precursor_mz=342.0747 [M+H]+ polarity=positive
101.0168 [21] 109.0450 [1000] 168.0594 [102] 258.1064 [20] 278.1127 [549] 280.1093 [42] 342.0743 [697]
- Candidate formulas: C14H8FN7O3 (+0.5 ppm), C14H16FN3O2S2 (+1.8 ppm), C11H12FN7O3S (-9.4 ppm); 95 CHNOPSFCl formulas within 10 ppm
- Give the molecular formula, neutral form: C14H16FN3O2S2
- Peak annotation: 168.0594 C7H10N3S+, 109.0450 C7H6F+
- Notable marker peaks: 109.0450 = fluorobenzyl
- Propose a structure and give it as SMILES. c1csc(N2CCN(S(=O)(=O)Cc3ccc(F)cc3)CC2)n1
- MS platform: Bruker timsTOF Pro 2
- CE: 20 eV
- Collision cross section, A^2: 171.2
